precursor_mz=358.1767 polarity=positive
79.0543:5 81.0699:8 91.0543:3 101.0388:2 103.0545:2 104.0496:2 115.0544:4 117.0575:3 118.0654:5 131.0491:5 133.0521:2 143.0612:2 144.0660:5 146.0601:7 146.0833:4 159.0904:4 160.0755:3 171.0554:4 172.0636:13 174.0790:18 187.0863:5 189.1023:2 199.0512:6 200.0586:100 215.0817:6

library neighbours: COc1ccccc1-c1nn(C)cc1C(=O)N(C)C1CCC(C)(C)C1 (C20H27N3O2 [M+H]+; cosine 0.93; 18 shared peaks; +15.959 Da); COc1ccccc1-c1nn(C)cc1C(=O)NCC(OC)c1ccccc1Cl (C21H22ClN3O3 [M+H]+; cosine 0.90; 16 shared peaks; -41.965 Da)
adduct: [M+H]+
neutral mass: 357.1689
candidate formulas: C12H29ClN5O3P (-0.6 ppm), C19H23N3O4 (+1.6 ppm), C11H28ClN7O2S (-5.5 ppm), C16H33Cl2NOS (+9.6 ppm); 55 CHNOPSFCl formulas within 10 ppm
formula: C19H23N3O4
precursor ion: C19H24N3O4+
fragments: 200.0586 C11H8N2O2+; 174.0790 C10H10N2O+; 172.0636 C10H8N2O+
rdbe: 10
smiles: COc1ccccc1-c1nn(C)cc1C(=O)NC1CCC(C(=O)O)CC1
instrument: Bruker timsTOF Pro 2
collision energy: 60 eV
ccs: 188.8
